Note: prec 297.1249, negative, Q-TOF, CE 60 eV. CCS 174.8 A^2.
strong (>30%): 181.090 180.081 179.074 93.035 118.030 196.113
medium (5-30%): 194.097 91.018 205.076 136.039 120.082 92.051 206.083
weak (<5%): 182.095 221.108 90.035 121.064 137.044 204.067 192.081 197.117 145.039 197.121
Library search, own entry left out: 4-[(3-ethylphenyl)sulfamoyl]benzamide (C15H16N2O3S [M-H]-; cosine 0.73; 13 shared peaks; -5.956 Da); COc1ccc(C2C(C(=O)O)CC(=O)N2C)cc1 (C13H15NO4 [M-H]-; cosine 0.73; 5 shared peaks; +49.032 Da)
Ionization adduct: [M-H]-
Formulas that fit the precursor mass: C17H18N2O3 (+1.5 ppm), C12H24FO5P (-7.9 ppm), C15H17F3N2O (+9.7 ppm); 34 CHNOPSFCl formulas within 10 ppm
Identify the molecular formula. C17H18N2O3
Deduced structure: CCc1cccc(NC(=O)COc2ccccc2C(N)=O)c1
